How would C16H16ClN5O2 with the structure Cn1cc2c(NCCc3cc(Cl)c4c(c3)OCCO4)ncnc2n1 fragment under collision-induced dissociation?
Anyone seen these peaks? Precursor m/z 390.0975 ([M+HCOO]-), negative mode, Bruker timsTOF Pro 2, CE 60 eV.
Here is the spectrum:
**Dominant (>30%)** 154.9918 [C7H4ClO2-]
**Intermediate (5-30%)** 148.0631 [C6H6N5-], 133.0396, 132.0367, 132.0303, 121.0523 [C5H5N4-]
CCS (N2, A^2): 270.6
